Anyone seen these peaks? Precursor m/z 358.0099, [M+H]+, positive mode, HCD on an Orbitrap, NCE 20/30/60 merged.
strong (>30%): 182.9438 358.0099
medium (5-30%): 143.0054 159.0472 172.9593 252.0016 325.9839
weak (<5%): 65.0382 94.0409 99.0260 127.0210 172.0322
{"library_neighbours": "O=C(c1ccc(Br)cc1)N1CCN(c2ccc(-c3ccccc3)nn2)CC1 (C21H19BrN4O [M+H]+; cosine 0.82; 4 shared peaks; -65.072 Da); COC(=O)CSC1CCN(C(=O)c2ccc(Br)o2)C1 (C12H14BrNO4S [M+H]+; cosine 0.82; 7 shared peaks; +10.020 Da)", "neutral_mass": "357.0034", "formula": "C14H16BrNO3S", "neutral_losses": "CH4O (methanol) to 325.9839", "smiles": "COC(=O)CSC1CCN(C(=O)c2cccc(Br)c2)C1"}
